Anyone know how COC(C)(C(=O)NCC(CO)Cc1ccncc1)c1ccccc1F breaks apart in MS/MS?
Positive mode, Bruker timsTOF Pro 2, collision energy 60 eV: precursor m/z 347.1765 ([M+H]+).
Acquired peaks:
intense, over 30%: m/z 93.0584; 101.0396; 106.0660; 117.0582; 118.0657; 120.0819; 121.0455; 130.0659; 132.0816; 136.0765; 138.0727
moderate, 5 to 30%: m/z 91.0551; 92.0512; 103.0552; 105.0704; 109.0458; 115.0552; 123.0614; 132.0689; 153.0720
